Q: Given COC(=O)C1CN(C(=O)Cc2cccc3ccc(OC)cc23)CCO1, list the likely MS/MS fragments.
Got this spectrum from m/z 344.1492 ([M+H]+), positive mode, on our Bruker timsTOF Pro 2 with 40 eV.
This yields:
30-100% at m/z 171.0811 [C12H11O+].
5-30% at m/z 86.0605 [C4H8NO+],146.0815 [C6H12NO3+].
0-5% at m/z 128.0624 [C10H8+],156.0573 [C11H8O+].
